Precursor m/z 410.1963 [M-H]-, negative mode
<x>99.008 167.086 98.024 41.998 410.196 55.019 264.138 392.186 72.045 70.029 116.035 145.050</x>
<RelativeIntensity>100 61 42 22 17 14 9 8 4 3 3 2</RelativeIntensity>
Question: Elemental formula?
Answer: C24H29NO5
Question: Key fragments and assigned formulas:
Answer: 167.086 C13H11-; 99.008 C4H3O3-; 98.024 C4H4NO2-
Question: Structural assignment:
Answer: C(=O)(O)CCC(=O)NC(Cc1ccc(-c2ccccc2)cc1)CC(C)C(=O)OCC
Question: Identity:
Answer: Sacubitril
Question: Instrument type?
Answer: Orbitrap ID-X, MSn scans merged into one pseudo-MS2
Question: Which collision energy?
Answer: merged NCE 20/30/40/60
